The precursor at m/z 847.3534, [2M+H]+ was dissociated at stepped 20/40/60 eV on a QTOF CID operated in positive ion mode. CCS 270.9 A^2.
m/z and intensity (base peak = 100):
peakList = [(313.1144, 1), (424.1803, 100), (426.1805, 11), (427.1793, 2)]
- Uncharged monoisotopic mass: 423.1729
- Molecular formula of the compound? C22H25N5O2S
